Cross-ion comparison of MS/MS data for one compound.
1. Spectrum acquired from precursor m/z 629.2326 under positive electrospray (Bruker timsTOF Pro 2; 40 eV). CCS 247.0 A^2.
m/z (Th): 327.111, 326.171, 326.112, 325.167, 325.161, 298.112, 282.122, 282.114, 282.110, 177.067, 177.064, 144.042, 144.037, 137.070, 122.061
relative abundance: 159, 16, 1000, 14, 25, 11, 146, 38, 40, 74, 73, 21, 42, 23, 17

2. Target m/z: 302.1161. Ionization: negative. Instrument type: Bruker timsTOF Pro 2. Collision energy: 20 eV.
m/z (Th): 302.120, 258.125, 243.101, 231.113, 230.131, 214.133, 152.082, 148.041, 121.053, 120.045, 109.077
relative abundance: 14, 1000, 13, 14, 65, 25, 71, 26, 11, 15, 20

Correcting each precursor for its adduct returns 303.1217 from 629.2326 as [2M+Na]+, 303.1234 from 302.1161 as [M-H]-.
Formula	C15H17N3O4
Fragments	from the [2M+Na]+ precursor, 326.112 C15H17N3NaO4+, 282.122 C14H17N3NaO2+
Smiles	CCc1nn(C)cc1C(=O)N1CCc2occc2C1C(=O)O
